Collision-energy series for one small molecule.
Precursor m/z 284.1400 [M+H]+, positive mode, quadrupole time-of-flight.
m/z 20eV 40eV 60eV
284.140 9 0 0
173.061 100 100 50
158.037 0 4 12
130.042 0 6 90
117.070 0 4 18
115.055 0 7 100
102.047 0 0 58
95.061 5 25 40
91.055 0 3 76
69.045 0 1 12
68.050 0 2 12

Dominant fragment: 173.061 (C11H9O2+) at low energy, 115.055 (C9H7+) at high energy.
Formula: C16H17N3O2. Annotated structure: CCc1ccc2occ(C(=O)NCCc3cn[nH]c3)c2c1.
